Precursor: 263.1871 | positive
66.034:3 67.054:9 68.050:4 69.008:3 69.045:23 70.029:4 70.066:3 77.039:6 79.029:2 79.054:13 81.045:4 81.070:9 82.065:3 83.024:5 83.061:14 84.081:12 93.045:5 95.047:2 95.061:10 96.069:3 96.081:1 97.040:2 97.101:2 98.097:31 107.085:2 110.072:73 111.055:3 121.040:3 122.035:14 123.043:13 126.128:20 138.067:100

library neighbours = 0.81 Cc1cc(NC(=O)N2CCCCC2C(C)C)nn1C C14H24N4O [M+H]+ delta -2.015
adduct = [M+H]+
candidate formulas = C14H22N4O (+1.8 ppm), C14H30S2 (+3.5 ppm), C7H19FN10 (+7.6 ppm); 7 CHNOPSFCl formulas within 10 ppm
formula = C14H22N4O
precursor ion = C14H23N4O+
fragments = 138.067 C6H8N3O+, 126.128 C8H16N+, 110.072 C5H8N3+, 98.097 C6H12N+, 69.045 C3H5N2+
diagnostic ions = 84.081 = tetrahydropyridinium (piperidine type)
smiles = Cc1cc(NC(=O)N2CCC3(CCC3)CC2)nn1C
instrument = Bruker timsTOF Pro 2
collision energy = 60 eV
ccs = 166.6
